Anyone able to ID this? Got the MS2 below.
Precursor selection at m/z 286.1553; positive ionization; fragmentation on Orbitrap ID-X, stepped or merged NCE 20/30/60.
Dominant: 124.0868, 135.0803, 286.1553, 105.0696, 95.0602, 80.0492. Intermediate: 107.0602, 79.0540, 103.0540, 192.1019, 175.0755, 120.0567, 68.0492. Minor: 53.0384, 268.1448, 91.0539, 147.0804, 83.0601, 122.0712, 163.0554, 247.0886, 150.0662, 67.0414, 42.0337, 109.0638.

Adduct [M+H]+ -> M = 286.1553 - 1.0073 = 285.1480 Da
11 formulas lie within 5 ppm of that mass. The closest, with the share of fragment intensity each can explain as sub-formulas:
C16H19N3O2 +1.0 ppm, 99%
C13H20FN3O3 -3.0 ppm, 97%
C11H20ClN7 +4.0 ppm, 95%
Highest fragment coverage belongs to C16H19N3O2, which deviates by +1.0 ppm and has RDBE 9.
Given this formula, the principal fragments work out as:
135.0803 C9H11O+, loss of C7H9N3O
124.0868 C6H10N3+, loss of C10H10O2
105.0696 C8H9+, loss of C8H11N3O2
95.0602 C5H7N2+, loss of C11H13NO2
80.0492 C5H6N+, loss of C11H14N2O2
For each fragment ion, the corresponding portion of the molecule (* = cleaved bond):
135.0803 *C(C)c1cccc(OC)c1
124.0868 *N1CCc2[nH]ncc2C1
105.0696 *c1cccc(C(*)C)c1
Identified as COc1cccc(C(C)C(=O)N2CCc3[nH]ncc3C2)c1 (molecular formula C16H19N3O2).
